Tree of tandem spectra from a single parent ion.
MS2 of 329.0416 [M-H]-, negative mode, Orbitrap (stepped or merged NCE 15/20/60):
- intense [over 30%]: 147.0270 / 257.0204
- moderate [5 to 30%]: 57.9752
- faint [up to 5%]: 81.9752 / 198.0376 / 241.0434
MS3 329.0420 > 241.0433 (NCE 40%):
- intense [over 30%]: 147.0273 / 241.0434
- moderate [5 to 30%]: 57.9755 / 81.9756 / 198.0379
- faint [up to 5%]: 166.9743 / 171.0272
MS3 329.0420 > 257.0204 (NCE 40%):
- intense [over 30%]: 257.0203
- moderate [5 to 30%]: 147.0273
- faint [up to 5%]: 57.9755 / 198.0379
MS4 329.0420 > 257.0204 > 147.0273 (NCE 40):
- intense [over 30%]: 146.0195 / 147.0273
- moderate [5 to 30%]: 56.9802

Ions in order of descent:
C16H13N2O2S2- -(C3H4O2)-> C13H9N2S2-
Deduce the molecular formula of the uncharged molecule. C16H14N2O2S2
Record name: TTP 22
Any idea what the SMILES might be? Cc1ccc(-c2csc3ncnc(SCCC(=O)O)c23)cc1
